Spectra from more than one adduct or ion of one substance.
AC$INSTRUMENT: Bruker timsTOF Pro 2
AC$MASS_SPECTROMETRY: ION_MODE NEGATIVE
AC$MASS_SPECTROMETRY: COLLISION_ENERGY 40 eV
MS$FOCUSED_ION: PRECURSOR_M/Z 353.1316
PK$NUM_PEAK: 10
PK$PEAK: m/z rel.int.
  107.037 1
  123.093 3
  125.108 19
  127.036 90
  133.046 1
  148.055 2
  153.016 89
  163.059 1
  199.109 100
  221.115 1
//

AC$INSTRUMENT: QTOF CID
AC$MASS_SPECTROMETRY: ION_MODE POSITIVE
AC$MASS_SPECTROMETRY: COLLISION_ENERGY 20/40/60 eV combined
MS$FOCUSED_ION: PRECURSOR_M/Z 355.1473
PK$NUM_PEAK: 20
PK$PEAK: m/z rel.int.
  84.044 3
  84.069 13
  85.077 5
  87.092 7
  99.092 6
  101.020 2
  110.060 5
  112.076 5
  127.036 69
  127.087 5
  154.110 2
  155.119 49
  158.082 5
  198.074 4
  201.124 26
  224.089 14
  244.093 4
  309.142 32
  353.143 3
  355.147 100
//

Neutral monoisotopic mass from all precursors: 354.1389 from 353.1316 as [M-H]-, 354.1400 from 355.1473 as [M+H]+.
Deduce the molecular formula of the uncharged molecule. C17H20F2N2O4. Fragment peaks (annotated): from the [M+H]+ precursor, 309.142 C16H19F2N2O2+, 224.089 C12H12F2NO+, 201.124 C9H17N2O3+, 155.119 C8H15N2O+, 127.036 C7H5F2+. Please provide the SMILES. O=C(Cc1cccc(F)c1F)N1CCN(C2(C(=O)O)CCOC2)CC1.
